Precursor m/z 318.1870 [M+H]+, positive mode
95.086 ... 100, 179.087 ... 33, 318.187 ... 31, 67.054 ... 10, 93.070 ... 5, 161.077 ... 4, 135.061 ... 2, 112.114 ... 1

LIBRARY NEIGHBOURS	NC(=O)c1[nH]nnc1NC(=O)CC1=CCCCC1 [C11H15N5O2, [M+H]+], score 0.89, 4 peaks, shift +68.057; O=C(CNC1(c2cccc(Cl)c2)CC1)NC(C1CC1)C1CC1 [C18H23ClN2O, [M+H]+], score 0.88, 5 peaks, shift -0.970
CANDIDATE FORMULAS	C19H24FNO2 (+1.9 ppm), C11H23N7O4 (-4.5 ppm), C14H25ClFN5 (+4.6 ppm), C12H21F2N7O (+6.8 ppm), C17H23F4N (+9.7 ppm); 19 CHNOPSFCl formulas within 10 ppm
FORMULA	C19H24FNO2
FRAGMENTS	179.087 C11H12FO+; 95.086 C7H11+; 67.054 C5H7+
RDBE	8
GROUPS	amide, benzene ring, aryl fluoride
SMILES	O=C(NC(C1CC1)C1CC1)C1(c2cccc(F)c2)CCOCC1
INSTRUMENT	Bruker timsTOF Pro 2
COLLISION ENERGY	20 eV
CCS	169.2
